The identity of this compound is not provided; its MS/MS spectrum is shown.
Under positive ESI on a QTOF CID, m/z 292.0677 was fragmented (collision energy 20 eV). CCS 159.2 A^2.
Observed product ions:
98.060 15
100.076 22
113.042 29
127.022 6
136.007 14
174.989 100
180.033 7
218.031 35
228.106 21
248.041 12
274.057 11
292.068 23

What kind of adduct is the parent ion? [M+H]+. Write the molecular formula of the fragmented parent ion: C11H18NO4S2+. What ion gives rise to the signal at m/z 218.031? C8H12NO2S2+. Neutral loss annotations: C3H6O2 (C3H6O2 (methyl acetate or propionic acid)) to 218.031. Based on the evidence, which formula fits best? C11H17NO4S2. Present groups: alcohol; sulfonamide; morpholine; thiophene. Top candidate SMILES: CCc1ccc(S(=O)(=O)N2CCOC(CO)C2)s1. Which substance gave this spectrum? {4-[(5-ethylthiophen-2-yl)sulfonyl]morpholin-2-yl}methanol.
